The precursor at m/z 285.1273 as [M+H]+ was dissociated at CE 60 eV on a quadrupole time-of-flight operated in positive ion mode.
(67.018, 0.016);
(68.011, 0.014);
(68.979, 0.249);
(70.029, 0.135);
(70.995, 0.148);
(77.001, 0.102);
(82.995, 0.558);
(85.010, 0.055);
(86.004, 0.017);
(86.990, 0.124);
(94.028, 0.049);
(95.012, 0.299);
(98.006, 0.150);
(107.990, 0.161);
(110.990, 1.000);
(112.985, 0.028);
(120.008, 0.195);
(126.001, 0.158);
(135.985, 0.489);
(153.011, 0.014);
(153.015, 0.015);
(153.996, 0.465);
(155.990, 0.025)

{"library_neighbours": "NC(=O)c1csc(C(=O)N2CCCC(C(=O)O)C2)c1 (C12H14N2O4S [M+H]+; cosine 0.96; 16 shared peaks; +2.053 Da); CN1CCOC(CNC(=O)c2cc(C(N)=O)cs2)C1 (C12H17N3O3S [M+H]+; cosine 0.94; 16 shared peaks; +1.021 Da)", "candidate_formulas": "C13H20N2O3S (+2.0 ppm), C11H22FO5P (+4.0 ppm), C12H25ClO3S (-4.5 ppm); 30 CHNOPSFCl formulas within 10 ppm", "formula": "C13H20N2O3S", "groups": "amide; methoxy; thiophene", "smiles": "CCCCC(COC)NC(=O)c1cc(C(N)=O)cs1"}
